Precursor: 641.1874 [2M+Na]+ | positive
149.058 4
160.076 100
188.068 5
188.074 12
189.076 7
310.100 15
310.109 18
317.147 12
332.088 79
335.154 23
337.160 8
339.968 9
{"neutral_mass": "309.0977", "formula": "C16H14F3NO2", "smiles": "c1c(C(=O)NCc2c(F)cc(F)cc2F)ccc(C)c1CO", "instrument": "Bruker timsTOF Pro 2", "collision_energy": "40 eV", "ccs": "236.1"}
